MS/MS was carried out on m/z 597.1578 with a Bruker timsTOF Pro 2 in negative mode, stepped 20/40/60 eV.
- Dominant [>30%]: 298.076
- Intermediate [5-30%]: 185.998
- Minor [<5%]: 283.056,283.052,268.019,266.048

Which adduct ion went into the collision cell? [2M-H]-
Neutral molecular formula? C13H17NO5S
Give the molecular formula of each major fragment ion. 298.076 C13H16NO5S-; 185.998 C7H6O4S-
Structure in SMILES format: C=CC(C)NS(=O)(=O)c1ccc(OC)c(CC(=O)O)c1
